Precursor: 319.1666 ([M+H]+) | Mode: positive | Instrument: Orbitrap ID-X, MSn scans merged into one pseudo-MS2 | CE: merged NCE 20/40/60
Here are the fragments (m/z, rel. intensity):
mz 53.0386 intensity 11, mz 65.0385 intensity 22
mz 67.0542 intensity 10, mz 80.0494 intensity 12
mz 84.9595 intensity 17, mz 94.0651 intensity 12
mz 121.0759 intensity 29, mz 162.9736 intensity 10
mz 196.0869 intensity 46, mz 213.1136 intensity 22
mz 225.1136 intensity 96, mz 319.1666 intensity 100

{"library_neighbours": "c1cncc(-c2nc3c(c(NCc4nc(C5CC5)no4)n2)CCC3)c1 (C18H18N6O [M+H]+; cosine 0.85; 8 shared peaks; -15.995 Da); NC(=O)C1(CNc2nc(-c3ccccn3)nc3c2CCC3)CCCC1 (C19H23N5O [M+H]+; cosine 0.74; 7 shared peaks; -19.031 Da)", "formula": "C18H18N6", "fragments": "225.1136 C13H13N4+; 213.1136 C12H13N4+; 196.0869 C12H10N3+; 121.0759 C7H9N2+; 94.0651 C6H8N+", "groups": "pyridine; pyrazole; pyrimidine", "smiles": "c1(N2CCc3cn[nH]c3C2)nc(-c2cccnc2)nc2c1CCC2"}
